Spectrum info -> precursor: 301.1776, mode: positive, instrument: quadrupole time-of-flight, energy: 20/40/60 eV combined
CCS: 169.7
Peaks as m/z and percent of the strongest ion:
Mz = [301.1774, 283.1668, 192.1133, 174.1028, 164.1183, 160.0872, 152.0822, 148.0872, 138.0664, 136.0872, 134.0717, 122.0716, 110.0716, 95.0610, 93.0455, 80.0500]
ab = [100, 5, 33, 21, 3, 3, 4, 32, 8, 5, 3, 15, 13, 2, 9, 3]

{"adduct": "[M+H]+", "neutral_mass": "300.1699", "formula": "C15H20N6O", "precursor_ion": "C15H21N6O+", "fragments": "192.1133 C10H14N3O+, 174.1028 C10H12N3+, 148.0872 C8H10N3+, 122.0716 C6H8N3+, 110.0716 C5H8N3+", "smiles": "Cc1ccnc(NCC2CCC(c3nc(C4CC4)n[nH]3)O2)n1"}
